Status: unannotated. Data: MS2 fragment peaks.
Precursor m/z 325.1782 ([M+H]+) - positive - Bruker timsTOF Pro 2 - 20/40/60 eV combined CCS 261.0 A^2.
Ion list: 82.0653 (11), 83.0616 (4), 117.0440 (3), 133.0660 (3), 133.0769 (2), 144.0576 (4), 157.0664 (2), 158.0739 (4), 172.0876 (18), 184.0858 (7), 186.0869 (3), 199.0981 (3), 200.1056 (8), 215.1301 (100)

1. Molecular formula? C17H20N6O
2. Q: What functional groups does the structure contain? tertiary amine, aniline nitrogen, nitrile, pyridine, piperazine
3. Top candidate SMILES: Cc1ccc(C#N)c(N2CCN(C)C(c3nc(C4CC4)no3)C2)n1
